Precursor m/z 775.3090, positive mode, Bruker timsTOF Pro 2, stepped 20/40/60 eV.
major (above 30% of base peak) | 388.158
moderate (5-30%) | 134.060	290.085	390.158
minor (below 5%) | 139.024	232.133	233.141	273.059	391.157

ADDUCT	[2M+H]+
NEUTRAL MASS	387.1504
FORMULA	C21H25NO4S
PRECURSOR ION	C42H51N2O8S2+
RDBE	10
SMILES	Cc1ccc(S(=O)(=O)Cc2ccc(C(=O)NC3CCC(O)CC3)cc2)cc1
